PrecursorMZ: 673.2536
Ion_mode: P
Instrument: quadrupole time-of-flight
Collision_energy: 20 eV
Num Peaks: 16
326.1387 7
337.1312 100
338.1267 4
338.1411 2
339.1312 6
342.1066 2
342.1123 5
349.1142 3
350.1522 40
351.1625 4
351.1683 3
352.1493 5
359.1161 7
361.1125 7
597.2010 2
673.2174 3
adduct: [2M+H]+
formula: C17H21ClN2O3
